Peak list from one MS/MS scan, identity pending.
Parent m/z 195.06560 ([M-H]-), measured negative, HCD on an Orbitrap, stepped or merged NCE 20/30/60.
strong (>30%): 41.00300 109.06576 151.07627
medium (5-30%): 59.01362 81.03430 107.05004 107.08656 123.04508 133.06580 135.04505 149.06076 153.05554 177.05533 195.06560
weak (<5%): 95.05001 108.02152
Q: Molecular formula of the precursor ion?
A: C10H11O4-
Q: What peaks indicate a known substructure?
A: 59.01362 = acetate or sugar cross-ring ion
Q: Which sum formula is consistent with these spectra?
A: C10H12O4
Q: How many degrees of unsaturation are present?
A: 5
Q: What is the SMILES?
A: c1cc(=O)oc(C)c1CCCC(=O)O
